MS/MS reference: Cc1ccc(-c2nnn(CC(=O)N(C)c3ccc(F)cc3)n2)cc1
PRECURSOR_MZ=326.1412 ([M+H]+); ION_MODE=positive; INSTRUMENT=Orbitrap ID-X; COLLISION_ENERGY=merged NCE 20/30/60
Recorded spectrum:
42.034   12% (C2H4N+)
83.029   4%
91.054   4% (C7H7+)
97.044   6% (C6H6F+)
109.044   100% (C7H6F+)
110.052   4%
111.060   3%
118.065   11% (C8H8N+)
124.055   7% (C7H7FN+)
136.055   4% (C8H7FN+)
138.071   83% (C8H9FN+)
152.050   11% (C8H7FNO+)
161.082   7% (C8H9N4+)
166.066   99% (C9H9FNO+)
283.124   6%
326.141   43% (C17H17FN5O+)
